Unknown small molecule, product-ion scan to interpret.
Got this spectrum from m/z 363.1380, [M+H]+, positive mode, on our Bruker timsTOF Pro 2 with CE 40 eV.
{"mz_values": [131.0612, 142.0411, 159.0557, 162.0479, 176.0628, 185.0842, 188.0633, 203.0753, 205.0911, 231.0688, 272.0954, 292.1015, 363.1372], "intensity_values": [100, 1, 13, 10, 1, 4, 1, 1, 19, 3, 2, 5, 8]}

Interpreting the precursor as [M+H]+ gives M = 363.1380 - 1.0073, i.e. 362.1307 Da.
Of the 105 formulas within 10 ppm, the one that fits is C16H16F2N6O2 (+1.2 ppm, RDBE 11).
Product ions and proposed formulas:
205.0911 C7H11F2N4O+, loss of C9H6N2O
162.0479 C5H6F2N3O+, loss of C11H11N3O
159.0557 C9H7N2O+, loss of C7H10F2N4O
Fragment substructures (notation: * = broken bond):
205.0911 *N1CCn2c(nn(CC(F)F)c2=O)C1
159.0557 *C(=O)Cc1ccc2[nH]ncc2c1
Structure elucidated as O=C(Cc1ccc2[nH]ncc2c1)N1CCn2c(nn(CC(F)F)c2=O)C1; its formula is C16H16F2N6O2.
